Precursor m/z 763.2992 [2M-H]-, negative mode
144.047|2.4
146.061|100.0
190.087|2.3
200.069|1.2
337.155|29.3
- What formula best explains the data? C21H22N2O5
- Write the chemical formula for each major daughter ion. 337.155 C20H21N2O3-, 146.061 C9H8NO-
- Structural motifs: carboxylic acid, amide, lactam, methoxy, benzene ring
- Predicted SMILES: COc1ccc(CNC(=O)CCN2C(=O)CCc3ccccc32)cc1C(=O)O
- Molecule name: 2-methoxy-5-{[3-(2-oxo-1,2,3,4-tetrahydroquinolin-1-yl)propanamido]methyl}benzoic acid
- Instrument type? Bruker timsTOF Pro 2
- Collision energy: 60 eV
- Collision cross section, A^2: 256.8
